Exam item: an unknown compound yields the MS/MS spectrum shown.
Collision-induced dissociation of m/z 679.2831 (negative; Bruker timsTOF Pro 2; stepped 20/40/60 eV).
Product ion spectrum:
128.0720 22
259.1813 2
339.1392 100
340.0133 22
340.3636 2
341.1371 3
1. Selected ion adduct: [2M-H]-
2. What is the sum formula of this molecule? C16H24N2O4S
3. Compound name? 1-{[2-(2,6-dimethylphenyl)ethyl]sulfamoyl}piperidine-4-carboxylic acid
4. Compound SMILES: Cc1cccc(C)c1CCNS(=O)(=O)N1CCC(C(=O)O)CC1
